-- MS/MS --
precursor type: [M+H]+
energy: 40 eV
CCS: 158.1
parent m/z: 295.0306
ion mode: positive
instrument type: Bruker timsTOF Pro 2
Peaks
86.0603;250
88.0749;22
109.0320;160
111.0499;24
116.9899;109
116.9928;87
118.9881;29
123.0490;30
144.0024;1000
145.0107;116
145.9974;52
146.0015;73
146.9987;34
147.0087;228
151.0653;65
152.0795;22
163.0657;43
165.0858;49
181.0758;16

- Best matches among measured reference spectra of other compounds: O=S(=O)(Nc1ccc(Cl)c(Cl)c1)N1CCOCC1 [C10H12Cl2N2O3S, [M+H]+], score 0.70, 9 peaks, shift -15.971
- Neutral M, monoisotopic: 294.0241
- Candidate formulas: C10H12ClFN2O3S (-2.7 ppm), C11H7FN4O3S (+3.5 ppm), C14H3F5N2 (+5.7 ppm); 74 CHNOPSFCl formulas within 10 ppm
- Provide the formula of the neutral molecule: C10H12ClFN2O3S
- Give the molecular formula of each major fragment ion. 144.0024 C6H4ClFN+, 86.0603 C4H8NO+
- Write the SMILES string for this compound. C1CN(S(=O)(=O)Nc2ccc(F)c(Cl)c2)CCO1
